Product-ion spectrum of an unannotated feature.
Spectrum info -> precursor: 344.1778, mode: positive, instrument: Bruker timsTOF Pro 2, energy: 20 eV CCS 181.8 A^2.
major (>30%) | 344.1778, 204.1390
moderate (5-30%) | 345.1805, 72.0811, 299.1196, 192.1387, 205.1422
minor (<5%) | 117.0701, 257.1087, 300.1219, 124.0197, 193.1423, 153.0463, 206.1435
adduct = [M+H]+
neutral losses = C2H7N (dimethylamine or ethylamine) to 299.1196
formula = C19H22FN3O2
smiles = CCN1CCOC(CNC(=O)c2ccncc2F)C1c1ccccc1
